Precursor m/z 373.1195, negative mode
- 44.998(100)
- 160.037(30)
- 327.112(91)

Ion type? [M+HCOO]-. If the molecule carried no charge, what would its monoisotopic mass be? 328.1212. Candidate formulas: C21H16N2O2 (+0.4 ppm), C11H25N2O5PS (-2.7 ppm), C8H21ClN8O2S (+5.0 ppm); 30 CHNOPSFCl formulas within 5 ppm. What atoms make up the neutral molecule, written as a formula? C21H16N2O2. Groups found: amide, benzene ring, pyridine, furan. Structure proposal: c1(C(=O)NCc2cncc(-c3ccco3)c2)cccc2ccccc12. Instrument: Orbitrap ID-X. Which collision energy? 15% (normalized).
